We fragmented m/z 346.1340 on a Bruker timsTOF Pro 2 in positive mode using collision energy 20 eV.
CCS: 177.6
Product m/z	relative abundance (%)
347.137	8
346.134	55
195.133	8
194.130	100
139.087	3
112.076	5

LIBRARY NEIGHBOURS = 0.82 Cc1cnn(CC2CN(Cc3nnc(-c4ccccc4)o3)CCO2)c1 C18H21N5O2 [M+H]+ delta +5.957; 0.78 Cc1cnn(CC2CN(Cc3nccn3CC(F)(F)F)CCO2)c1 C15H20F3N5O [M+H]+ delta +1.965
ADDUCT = [M+H]+
FORMULA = C16H19N5O2S
PRECURSOR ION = C16H20N5O2S+
FRAGMENTS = 194.130 C10H16N3O+; 112.076 C6H10NO+
SMILES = Cc1cnn(CC2CN(Cc3nc(-c4cccs4)no3)CCO2)c1
